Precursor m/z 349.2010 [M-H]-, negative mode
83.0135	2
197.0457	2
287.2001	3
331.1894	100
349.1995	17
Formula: C20H30O5
Precursor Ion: C20H29O5-
Fragments: 331.1894 C20H27O4-, 287.2001 C19H27O2-
Np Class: Terpenoids > Diterpenoids
Smiles: C=C1CCC2C(C)(CO)C(O)CCC2(C)C1CC(O)C1=CCOC1=O
Main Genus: Andrographis
Instrument: Orbitrap ID-X
Collision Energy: 20% (normalized)
